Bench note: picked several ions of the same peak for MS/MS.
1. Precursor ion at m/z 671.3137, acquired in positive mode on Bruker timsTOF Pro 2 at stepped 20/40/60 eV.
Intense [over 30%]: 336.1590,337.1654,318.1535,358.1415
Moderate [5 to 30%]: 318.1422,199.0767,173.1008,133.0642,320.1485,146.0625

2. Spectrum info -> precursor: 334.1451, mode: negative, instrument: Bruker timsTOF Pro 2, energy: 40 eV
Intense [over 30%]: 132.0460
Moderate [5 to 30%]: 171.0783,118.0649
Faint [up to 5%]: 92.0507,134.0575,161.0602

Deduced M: 335.1532 from 671.3137 as [2M+H]+; 335.1524 from 334.1451 as [M-H]-.
Formula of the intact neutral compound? C21H21NO3. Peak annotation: from the [2M+H]+ precursor, 336.1590 C21H22NO3+; 318.1535 C21H20NO2+; 199.0767 C13H11O2+; 146.0625 C9H8NO+; 133.0642 C9H9O+. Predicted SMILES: CCc1ccc(-c2ccc(C(=O)Nc3cc(CO)ccc3C)o2)cc1. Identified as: 5-(4-ethylphenyl)-N-[5-(hydroxymethyl)-2-methylphenyl]furan-2-carboxamide.
